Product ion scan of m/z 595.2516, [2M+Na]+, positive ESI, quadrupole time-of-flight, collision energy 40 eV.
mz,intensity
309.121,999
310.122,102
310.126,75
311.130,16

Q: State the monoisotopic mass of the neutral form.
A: 286.1317
Q: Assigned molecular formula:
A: C16H18N2O3
Q: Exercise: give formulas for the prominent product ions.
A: 309.121 C16H18N2NaO3+
